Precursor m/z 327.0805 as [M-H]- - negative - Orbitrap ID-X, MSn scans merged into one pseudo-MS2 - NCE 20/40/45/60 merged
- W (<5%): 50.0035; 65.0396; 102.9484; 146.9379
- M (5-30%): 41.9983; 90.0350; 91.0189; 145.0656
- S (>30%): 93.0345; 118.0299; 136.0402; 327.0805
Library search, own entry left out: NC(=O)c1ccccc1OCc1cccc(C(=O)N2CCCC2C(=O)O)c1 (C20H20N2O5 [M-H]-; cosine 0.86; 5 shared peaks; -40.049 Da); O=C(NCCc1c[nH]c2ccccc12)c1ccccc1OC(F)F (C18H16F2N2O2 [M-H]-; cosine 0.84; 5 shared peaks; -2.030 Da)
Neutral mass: 328.0882
Formula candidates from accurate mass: C17H16N2O3S (-1.2 ppm), C10H10F6N6 (+2.0 ppm), C25H12O (-3.2 ppm); 41 CHNOPSFCl formulas within 5 ppm
Anyone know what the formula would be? C17H16N2O3S
Which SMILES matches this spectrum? O=C(NN=Cc1cccc(OC2CSC2)c1)c1ccccc1O
